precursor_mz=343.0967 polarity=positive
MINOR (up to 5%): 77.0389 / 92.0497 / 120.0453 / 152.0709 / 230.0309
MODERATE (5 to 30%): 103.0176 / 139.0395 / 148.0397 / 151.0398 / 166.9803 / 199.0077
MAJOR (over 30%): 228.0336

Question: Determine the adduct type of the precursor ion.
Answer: [M+H]+
Question: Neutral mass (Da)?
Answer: 342.0886
Question: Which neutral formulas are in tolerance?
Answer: C14H18N2O6S (+2.5 ppm), C17H15ClN4O2 (+3.1 ppm), C11H15F4N4O2P (+7.4 ppm); 100 CHNOPSFCl formulas within 10 ppm
Question: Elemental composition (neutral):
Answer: C14H18N2O6S
Question: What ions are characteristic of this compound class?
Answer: 77.0389 = phenyl
Question: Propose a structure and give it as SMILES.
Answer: CNS(=O)(=O)c1cc(C(=O)N(CC(=O)O)C2CC2)ccc1OC
Question: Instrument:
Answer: Bruker timsTOF Pro 2
Question: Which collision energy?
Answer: 40 eV
Question: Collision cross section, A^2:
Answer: 178.0
